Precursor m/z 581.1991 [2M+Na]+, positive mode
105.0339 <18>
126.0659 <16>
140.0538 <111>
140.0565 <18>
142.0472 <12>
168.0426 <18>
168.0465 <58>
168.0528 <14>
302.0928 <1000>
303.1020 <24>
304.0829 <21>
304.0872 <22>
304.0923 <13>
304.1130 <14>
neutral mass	279.1041
formula	C13H17N3O2S
precursor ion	C26H34N6NaO4S2+
smiles	C1CCc2c(sc(=O)n2Cc2noc(CCC)n2)C1
instrument	Bruker timsTOF Pro 2
collision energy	60 eV
ccs	240.8
